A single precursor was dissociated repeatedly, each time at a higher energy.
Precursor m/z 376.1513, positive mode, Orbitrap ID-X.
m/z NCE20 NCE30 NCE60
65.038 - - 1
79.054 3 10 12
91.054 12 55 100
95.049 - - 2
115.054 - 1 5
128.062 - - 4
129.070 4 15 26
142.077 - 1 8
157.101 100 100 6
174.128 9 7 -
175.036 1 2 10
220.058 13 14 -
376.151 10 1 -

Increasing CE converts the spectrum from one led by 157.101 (C12H13+) to one led by 91.054 (C7H7+).
Adduct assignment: [M+H-H2O]+. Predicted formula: C21H22F3NO3. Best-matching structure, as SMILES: O=C(Cc1ccc(OC(F)(F)F)cc1)NC1CCC(O)(c2ccccc2)CC1.
